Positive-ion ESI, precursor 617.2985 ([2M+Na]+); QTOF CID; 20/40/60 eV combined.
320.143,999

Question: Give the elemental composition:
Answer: C16H21F2NO2
Question: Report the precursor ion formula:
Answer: C32H42F4N2NaO4+
